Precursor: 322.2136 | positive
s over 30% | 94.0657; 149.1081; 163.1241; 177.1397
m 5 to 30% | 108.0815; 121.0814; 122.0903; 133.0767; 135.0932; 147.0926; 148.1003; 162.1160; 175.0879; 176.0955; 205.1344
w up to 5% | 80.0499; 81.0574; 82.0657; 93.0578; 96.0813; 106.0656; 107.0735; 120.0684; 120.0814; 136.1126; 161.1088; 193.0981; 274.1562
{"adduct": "[M+H]+", "candidate_formulas": "C10H27N9OS (+1.2 ppm), C17H27N3O3 (+3.4 ppm), C11H28N7O2P (+6.6 ppm), C12H25F2N7O (-7.9 ppm), C10H24FN9O2 (+8.2 ppm); 15 CHNOPSFCl formulas within 10 ppm", "formula": "C17H27N3O3", "fragments": "177.1397 C11H17N2+; 175.0879 C10H11N2O+; 163.1241 C10H15N2+; 149.1081 C9H13N2+; 148.1003 C9H12N2+; 147.0926 C9H11N2+; 135.0932 C8H11N2+; 94.0657 C6H8N+", "rdbe": "6", "smiles": "OCC1CC(O)CN1C(=O)Cc1c(C)nc(C(C)CC)nc1C", "instrument": "Bruker timsTOF Pro 2", "collision_energy": "60 eV", "ccs": "183.5"}
